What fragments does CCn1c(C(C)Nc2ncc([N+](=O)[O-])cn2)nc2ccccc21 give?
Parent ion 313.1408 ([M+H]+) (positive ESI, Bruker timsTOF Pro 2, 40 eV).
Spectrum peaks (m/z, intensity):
**INTENSE, over 30%** 145.077 173.108
**MODERATE, 5 to 30%** 92.050 147.092 158.084
**FAINT, up to 5%** 119.061 131.061 132.068 157.077 167.056
Ion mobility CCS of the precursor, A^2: 173.6
